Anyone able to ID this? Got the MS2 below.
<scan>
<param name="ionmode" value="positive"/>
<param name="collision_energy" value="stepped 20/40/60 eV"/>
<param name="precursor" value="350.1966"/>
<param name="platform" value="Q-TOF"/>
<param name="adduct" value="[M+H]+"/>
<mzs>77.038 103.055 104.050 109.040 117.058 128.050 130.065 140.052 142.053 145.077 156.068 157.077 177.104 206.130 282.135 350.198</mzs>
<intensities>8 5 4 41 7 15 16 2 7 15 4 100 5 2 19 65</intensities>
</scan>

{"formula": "C20H23N5O", "smiles": "Cc1c(C(=O)NCc2cnn(-c3ccccc3)c2)cnn1C1CCCC1", "name": "1-cyclopentyl-5-methyl-N-[(1-phenyl-1H-pyrazol-4-yl)methyl]-1H-pyrazole-4-carboxamide"}
